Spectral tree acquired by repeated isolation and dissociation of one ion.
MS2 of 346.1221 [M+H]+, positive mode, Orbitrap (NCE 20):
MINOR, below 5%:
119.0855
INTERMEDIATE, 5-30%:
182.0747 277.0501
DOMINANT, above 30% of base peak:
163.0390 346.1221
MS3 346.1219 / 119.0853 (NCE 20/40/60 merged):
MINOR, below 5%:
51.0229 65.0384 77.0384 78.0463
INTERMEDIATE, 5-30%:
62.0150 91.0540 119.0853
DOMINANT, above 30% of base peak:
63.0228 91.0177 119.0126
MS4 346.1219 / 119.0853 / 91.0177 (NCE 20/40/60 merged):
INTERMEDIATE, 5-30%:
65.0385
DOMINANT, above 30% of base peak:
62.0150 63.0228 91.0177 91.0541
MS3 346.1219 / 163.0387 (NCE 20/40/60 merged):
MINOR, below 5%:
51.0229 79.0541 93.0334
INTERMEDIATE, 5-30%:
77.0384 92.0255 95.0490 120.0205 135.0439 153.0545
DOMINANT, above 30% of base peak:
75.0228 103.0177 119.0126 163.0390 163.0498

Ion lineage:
C17H20N3O3S+, minus C8H13N3S gives C9H7O3+
Formula: C17H19N3O3S
Smiles: O=C(OC)c1ccc(C(=O)N2CCC(c3nnc(C)s3)CC2)cc1
